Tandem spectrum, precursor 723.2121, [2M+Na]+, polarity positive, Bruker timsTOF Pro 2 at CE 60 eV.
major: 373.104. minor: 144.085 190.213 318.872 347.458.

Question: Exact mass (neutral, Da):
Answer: 350.1123
Question: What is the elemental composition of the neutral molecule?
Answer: C17H22N2O2S2
Question: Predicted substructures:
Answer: sulfonamide; benzene ring; piperidine; thiazole
Question: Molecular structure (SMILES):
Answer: CCc1ccccc1S(=O)(=O)N1CCCC(c2nc(C)cs2)C1
